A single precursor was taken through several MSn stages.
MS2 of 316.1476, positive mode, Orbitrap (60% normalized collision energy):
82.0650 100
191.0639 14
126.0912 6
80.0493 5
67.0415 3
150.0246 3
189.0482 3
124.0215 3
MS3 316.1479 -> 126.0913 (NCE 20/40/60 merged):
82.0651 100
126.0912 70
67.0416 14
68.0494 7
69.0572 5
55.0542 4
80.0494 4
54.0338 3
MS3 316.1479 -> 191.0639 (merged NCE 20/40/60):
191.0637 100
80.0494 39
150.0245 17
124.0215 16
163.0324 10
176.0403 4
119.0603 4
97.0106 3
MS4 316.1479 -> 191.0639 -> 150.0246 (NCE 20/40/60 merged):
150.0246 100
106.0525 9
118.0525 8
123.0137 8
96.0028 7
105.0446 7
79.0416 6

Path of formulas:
C17H22N3OS+ -(C10H10N2S)-> C7H12NO+
C17H22N3OS+ -(C7H11NO)-> C10H11N2S+ -(C3H5)-> C7H6N2S+
{"adduct": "[M+H]+", "formula": "C17H21N3OS", "smiles": "O=C(CCC1CCNC1)Nc1ccc2nc(C3CC3)sc2c1"}
